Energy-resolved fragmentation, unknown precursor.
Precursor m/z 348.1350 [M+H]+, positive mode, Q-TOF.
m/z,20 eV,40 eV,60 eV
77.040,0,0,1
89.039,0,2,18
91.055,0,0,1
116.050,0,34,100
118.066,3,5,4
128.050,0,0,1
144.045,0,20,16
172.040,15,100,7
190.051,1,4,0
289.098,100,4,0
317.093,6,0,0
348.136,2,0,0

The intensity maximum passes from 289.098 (C18H13N2O2+) at low energy to 116.050 (C8H6N+) at high energy.
Question: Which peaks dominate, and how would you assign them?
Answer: 289.098 C18H13N2O2+; 172.040 C10H6NO2+; 144.045 C9H6NO+; 116.050 C8H6N+; 89.039 C7H5+
Question: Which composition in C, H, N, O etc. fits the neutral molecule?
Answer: C20H17N3O3
Question: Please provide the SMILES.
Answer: CNC(=O)C1Cc2ccccc2N1C(=O)c1coc(-c2ccccc2)n1
Question: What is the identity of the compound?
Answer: N-methyl-1-(2-phenyl-1,3-oxazole-4-carbonyl)-2,3-dihydro-1H-indole-2-carboxamide
